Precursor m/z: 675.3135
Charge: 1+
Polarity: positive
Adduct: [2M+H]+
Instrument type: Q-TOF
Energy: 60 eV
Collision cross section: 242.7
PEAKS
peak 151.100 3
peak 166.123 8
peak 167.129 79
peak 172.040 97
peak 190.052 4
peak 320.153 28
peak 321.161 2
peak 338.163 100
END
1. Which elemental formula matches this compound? C18H19N5O2
2. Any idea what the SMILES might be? C(C)(C)c1nnc2n1CCN(C(=O)c1cc3ccccc3[nH]c1=O)C2
